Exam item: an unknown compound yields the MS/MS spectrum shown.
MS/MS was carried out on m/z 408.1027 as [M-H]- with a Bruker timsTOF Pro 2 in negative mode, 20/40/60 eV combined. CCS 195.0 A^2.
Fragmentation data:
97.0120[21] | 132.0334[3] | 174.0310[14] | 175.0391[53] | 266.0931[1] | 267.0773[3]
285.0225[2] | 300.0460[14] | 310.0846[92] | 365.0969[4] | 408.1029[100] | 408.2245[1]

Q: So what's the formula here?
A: C21H19N3O4S
Q: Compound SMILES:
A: C1(c2ccc(C)s2)C(C(=O)OCc2ccccc2)=C(C)Nc2[nH]c(=O)[nH]c(=O)c21
Q: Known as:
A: benzyl 7-methyl-5-(5-methylthiophen-2-yl)-2,4-dioxo-1H,2H,3H,4H,5H,8H-pyrido[2,3-d]pyrimidine-6-carboxylate
